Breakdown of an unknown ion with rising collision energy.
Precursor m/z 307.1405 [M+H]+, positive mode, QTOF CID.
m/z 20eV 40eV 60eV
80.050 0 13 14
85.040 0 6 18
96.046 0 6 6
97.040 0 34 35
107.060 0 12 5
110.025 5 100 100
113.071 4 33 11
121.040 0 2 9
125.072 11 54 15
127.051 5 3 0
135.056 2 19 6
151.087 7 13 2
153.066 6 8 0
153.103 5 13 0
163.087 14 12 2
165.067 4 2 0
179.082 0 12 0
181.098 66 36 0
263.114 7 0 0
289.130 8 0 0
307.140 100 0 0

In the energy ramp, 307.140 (C14H19N4O4+) starts as the base peak and 110.025 (C5H4NO2+) ends as it.
1. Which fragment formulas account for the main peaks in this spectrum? 181.098 C9H13N2O2+, 179.082 C9H11N2O2+, 163.087 C9H11N2O+, 153.103 C8H13N2O+, 151.087 C8H11N2O+, 135.056 C7H7N2O+, 125.072 C6H9N2O+, 113.071 C5H9N2O+
2. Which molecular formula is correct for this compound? C14H18N4O4
3. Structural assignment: CCn1cc(OC2COCC2NC(=O)c2nocc2C)cn1
